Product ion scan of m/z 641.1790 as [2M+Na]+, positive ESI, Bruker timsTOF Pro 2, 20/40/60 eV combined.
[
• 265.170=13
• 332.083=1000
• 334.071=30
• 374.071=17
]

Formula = C17H15N3OS
Fragments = 332.083 C17H15N3NaOS+
